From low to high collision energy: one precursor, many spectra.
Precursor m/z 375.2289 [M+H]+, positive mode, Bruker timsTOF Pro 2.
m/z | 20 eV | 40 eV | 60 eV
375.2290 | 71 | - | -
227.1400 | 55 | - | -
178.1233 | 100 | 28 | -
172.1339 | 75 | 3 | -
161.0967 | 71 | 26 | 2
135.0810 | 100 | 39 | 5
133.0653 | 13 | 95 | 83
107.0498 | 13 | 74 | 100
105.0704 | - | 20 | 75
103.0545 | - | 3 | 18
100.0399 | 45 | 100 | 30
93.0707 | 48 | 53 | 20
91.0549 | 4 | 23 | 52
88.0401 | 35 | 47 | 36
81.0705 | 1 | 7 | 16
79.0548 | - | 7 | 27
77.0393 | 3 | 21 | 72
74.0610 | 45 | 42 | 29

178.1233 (C11H16NO+) is most intense at low collision energy but is overtaken by 107.0498 (C7H7O+) at high collision energy.
FORMULA	C21H30N2O4
SMILES	c1cc(OCC)ccc1C1CC1NC(=O)N1CCOC2(CCOCC2)CC1
